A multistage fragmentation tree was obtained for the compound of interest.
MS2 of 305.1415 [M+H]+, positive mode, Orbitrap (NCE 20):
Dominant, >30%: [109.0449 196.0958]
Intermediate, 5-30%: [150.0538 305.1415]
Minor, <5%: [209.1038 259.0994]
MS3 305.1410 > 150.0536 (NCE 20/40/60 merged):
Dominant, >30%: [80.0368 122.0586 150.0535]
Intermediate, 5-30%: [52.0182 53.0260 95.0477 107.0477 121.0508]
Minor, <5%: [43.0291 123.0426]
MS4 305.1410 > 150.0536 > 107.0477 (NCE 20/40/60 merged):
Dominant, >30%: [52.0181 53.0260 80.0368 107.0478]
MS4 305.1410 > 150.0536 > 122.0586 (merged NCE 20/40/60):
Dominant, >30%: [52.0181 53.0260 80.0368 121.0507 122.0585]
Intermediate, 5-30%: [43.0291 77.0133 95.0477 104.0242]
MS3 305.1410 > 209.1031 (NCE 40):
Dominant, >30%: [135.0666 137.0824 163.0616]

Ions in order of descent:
C15H18FN4O2+ -(C9H12FO)-> C6H6N4O+ -(CHNO)-> C5H5N3+
C15H18FN4O2+ -(C9H12FO)-> C6H6N4O+ -(CO)-> C5H6N4+
C15H18FN4O2+ -(C6H5F)-> C9H13N4O2+
{"formula": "C15H17FN4O2", "smiles": "C(C)OC(=O)Nc1ccc(NCc2ccc(F)cc2)nc1N", "name": "Flupirtine"}
